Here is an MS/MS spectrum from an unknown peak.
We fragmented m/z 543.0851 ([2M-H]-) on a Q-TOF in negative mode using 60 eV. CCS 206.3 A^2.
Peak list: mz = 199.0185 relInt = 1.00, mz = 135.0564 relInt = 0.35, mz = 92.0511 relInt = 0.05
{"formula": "C10H12N2O5S", "smiles": "C(N)(=O)c1ccc(S(=O)(=O)NCCC(=O)O)cc1"}
